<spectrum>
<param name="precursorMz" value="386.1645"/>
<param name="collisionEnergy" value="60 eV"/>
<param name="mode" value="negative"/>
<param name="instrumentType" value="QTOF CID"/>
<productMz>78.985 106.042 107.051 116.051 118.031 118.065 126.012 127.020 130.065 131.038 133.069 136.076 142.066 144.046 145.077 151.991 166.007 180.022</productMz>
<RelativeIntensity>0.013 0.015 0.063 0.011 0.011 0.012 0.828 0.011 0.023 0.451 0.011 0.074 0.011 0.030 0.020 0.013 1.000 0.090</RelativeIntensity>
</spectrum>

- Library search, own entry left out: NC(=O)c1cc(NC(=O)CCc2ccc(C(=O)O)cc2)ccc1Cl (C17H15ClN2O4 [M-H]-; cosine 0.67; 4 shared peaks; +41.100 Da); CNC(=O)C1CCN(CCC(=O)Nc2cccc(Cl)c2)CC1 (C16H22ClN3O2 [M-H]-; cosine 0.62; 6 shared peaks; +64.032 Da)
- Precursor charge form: [M-H]-
- Formulas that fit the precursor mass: C14H26ClN9S (-0.7 ppm), C21H26ClN3O2 (+1.1 ppm), C13H24F3N5O5 (-3.0 ppm), C17H22ClN9 (+8.0 ppm); 79 CHNOPSFCl formulas within 10 ppm
- What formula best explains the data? C21H26ClN3O2
- For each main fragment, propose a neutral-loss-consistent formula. 180.022 C9H7ClNO-, 166.007 C8H5ClNO-, 144.046 C9H6NO-, 136.076 C8H10NO-, 126.012 C6H5ClN-
- Equivalents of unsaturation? 10
- SMILES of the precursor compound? CN(CCC(=O)Nc1cccc(Cl)c1)Cc1ccccc1N1CCOCC1
